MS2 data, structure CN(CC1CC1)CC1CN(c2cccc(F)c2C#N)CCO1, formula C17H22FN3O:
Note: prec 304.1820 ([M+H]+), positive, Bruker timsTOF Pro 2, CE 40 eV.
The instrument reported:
250.135:296 219.093:112 193.078:418 190.066:106 177.082:233 176.077:100 175.068:295 174.070:247 163.068:646 162.072:905 161.064:80 149.052:999 148.056:565 147.036:210 136.057:125 135.061:90 115.054:155 109.045:74 98.097:269 70.065:71
Ion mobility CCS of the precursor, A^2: 168.6
